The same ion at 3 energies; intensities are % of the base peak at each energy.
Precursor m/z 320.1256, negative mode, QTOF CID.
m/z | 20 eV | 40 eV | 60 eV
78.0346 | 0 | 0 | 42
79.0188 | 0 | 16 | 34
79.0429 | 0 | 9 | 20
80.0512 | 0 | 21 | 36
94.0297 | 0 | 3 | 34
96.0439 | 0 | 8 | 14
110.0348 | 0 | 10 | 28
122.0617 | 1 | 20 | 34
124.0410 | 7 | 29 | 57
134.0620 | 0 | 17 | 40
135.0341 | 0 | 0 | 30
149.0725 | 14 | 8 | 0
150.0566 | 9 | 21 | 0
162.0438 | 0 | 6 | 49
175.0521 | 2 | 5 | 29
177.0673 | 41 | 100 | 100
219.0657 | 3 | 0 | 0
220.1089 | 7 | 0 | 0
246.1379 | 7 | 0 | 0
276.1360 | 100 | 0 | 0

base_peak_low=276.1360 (C14H18N3O3-); base_peak_high=177.0673 (C9H9N2O2-)
What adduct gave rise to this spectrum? [M-H]-
MolecularFormula: C15H19N3O5
Resolved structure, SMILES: Cc1cc(C(=O)NC(C)c2nc(C(C)(C)C)no2)oc1C(=O)O
